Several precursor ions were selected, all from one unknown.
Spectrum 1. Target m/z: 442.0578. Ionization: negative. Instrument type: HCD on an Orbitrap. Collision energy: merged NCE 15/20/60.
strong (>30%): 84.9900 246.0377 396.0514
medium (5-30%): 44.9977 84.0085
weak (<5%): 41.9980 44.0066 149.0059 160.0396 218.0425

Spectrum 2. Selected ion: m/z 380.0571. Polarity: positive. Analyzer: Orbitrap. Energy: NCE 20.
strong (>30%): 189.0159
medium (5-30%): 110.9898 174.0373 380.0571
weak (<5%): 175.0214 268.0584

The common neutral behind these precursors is 397.0596 from 442.0578 as [M+HCOO]-; 397.0604 from 380.0571 as [M+H-H2O]+.
Formula: C18H14F3NO4S. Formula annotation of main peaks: from the [M+H-H2O]+ precursor, 189.0159 C8H4F3O2+. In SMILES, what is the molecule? FC(F)(F)Oc1ccc(C(=O)NCC(O)c2ccc(-c3cccs3)o2)cc1.
